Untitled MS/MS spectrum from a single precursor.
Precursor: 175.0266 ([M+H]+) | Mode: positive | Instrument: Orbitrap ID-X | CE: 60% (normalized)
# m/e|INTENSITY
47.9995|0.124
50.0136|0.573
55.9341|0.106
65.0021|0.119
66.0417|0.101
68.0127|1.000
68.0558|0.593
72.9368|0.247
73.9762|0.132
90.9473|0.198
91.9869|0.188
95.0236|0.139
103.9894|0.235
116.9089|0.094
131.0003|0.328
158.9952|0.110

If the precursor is [M+H]+, then M = 175.0266 - 1.0073 = 174.0193 Da.
Of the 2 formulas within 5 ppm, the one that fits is C6H7ClN2O2 (-1.6 ppm, RDBE 4).
Fragment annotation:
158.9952 C5H4ClN2O2+, loss of CH4
131.0003 C4H4ClN2O+, loss of C2H4O
95.0236 C4H3N2O+, loss of C2H5ClO
Thus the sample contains 6-CHLORO-3,4-DIMETHOXYPYRIDAZINE (C6H7ClN2O2), drawn as COc1cc(Cl)nnc1OC.
